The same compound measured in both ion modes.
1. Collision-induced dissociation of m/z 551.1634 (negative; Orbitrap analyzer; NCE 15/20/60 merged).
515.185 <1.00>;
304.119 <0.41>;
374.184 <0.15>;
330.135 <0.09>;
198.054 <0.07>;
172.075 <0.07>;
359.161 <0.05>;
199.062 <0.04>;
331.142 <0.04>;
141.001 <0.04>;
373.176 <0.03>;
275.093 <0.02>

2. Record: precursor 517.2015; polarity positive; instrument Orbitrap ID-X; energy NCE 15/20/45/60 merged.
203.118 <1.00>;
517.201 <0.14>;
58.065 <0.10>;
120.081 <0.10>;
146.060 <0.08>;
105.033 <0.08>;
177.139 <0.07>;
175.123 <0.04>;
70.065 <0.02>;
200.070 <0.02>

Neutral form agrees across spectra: 516.1940 from 551.1634 as [M+Cl]-; 516.1942 from 517.2015 as [M+H]+.
Formula: C27H28N6O3S
Fragments: from the [M+H]+ precursor, 203.118 C12H15N2O+, 146.060 C9H8NO+, 120.081 C8H10N+, 105.033 C7H5O+, 58.065 C3H8N+
Smiles: c1(-c2cccc(NS(=O)(=O)c3ccccc3)c2)cc(NC(=O)c2ccc(N3CCN(C)CC3)cc2)n[nH]1
Name: bpr1j-097
